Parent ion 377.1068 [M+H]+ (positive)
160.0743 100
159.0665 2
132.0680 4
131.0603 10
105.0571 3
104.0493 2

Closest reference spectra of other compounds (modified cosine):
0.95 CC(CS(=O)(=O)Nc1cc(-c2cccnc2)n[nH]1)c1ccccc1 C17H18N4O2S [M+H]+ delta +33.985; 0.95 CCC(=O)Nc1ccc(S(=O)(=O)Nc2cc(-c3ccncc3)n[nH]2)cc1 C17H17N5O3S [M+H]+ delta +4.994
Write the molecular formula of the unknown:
C20H16N4O2S
Assigned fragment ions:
160.0743 C8H8N4+
Report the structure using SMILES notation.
O=S(=O)(Nc1cc(-c2cccnc2)[nH]n1)c1cccc(-c2ccccc2)c1
Instrument:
Orbitrap ID-X
Which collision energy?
45% (normalized)
